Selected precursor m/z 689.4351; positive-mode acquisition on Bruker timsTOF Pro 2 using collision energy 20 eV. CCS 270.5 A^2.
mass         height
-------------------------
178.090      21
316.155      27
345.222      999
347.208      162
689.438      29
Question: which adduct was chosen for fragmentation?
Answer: [2M+H]+
Question: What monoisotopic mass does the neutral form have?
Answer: 344.2134
Question: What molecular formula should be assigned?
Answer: C17H32N2O3S
Question: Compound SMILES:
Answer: CCC1CCCCC1CNC(=O)NC1CCC(S(C)(=O)=O)CC1
